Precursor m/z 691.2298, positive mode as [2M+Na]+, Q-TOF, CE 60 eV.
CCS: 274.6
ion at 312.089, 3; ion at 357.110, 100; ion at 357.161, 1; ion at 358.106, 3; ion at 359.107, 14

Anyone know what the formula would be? C16H19ClN4O2.
